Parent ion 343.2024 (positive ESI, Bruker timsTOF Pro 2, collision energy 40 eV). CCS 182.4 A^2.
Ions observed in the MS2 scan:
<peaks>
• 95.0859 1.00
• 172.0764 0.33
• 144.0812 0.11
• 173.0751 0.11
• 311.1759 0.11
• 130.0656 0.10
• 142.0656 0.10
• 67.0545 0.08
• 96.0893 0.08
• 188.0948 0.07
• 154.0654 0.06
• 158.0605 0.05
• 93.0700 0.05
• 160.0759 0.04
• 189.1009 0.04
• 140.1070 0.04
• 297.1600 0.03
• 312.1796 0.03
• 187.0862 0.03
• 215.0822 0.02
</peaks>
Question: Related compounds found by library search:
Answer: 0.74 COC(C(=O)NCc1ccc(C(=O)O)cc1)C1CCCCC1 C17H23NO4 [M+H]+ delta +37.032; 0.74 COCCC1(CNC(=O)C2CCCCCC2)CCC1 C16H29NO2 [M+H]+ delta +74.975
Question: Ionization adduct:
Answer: [M+H]+
Question: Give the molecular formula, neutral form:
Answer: C20H26N2O3
Question: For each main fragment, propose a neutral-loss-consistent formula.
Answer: 172.0764 C11H10NO+, 144.0812 C10H10N+, 95.0859 C7H11+
Question: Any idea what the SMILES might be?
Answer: COCCC1(C(=O)NCc2cc(OC)nc3ccccc23)CCCC1
